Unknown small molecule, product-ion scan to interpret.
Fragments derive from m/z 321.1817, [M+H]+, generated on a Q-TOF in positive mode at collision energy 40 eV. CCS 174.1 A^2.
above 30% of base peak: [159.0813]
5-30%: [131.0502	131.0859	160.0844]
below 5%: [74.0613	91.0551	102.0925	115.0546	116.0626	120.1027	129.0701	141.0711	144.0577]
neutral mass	320.1736
precursor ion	C17H25N2O4+
fragments	159.0813 C11H11O+; 131.0859 C10H11+; 131.0502 C9H7O+
formula	C17H24N2O4
rdbe	7
groups	alcohol, methoxy, urea, benzene ring, furan
smiles	COCCC(CO)NC(=O)NC(C)c1oc2ccccc2c1C
name	3-(1-hydroxy-4-methoxybutan-2-yl)-1-[(1S)-1-(3-methyl-1-benzofuran-2-yl)ethyl]urea
